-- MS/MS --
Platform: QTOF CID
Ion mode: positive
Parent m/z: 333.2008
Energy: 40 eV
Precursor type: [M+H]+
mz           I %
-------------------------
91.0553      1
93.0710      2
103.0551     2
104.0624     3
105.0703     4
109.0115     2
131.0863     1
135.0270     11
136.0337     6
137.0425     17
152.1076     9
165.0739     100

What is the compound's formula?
C19H28N2OS
What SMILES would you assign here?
CCSc1ccc(C(C)NC(=O)CC2CC3CCC(C2)N3)cc1
